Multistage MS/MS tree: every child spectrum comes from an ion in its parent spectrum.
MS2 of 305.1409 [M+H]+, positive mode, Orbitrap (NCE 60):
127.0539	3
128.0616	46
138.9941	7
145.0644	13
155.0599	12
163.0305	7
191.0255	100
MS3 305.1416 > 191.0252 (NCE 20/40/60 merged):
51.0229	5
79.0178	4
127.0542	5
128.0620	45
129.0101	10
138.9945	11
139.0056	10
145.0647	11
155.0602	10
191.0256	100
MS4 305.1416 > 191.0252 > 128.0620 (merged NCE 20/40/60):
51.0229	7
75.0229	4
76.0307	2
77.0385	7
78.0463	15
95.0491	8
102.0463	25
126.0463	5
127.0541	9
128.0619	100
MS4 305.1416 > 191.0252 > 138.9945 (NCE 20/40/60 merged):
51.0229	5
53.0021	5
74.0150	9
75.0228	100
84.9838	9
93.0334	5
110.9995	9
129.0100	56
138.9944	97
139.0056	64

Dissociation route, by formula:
C17H22ClN2O+ -(C6H14N2)-> C11H8ClO+ -(CClO)-> C10H8+
C17H22ClN2O+ -(C6H14N2)-> C11H8ClO+ -(C4H4)-> C7H4ClO+
Give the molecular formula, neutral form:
C17H21ClN2O
What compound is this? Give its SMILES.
C1CC(CNCc2ccc(-c3cccc(Cl)c3)o2)CCN1
Name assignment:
1-[5-(3-chlorophenyl)furan-2-yl]-N-(piperidin-4-ylmethyl)methanamine
